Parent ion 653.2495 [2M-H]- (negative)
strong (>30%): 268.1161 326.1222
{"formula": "C16H19F2NO4", "precursor_ion": "C32H37F4N2O8-", "instrument": "Bruker timsTOF Pro 2", "collision_energy": "20/40/60 eV combined", "ccs": "238.8"}
